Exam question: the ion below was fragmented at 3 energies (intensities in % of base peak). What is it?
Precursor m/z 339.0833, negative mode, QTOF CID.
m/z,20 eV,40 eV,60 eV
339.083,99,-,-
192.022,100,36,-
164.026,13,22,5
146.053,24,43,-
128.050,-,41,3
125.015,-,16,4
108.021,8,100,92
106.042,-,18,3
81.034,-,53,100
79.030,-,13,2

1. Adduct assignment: [M-H]-
2. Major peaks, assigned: 192.022 C10H7ClNO-; 146.053 C5H6F2N3-; 128.050 C9H6N-; 108.021 C4H2N3O-; 79.030 C4H3N2-
3. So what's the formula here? C15H15ClF2N4O
4. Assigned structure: O=C(Nc1cnn(CC(F)F)c1)N1CCc2cc(Cl)ccc2C1
